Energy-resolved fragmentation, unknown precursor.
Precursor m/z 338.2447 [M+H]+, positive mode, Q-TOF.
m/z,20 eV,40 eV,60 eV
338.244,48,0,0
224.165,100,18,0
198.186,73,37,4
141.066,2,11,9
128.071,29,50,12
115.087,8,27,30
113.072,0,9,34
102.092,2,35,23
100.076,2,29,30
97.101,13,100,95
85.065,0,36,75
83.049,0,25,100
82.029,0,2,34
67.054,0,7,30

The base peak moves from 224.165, C13H22NO2+, at the lowest energy to 83.049, C5H7O+, at the highest.
formula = C18H31N3O3
smiles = CC1CCC(N(CC2CCCO2)C(=O)NC2CCN(C)C2=O)CC1
name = 3-(1-methyl-2-oxopyrrolidin-3-yl)-1-(4-methylcyclohexyl)-1-[(oxolan-2-yl)methyl]urea
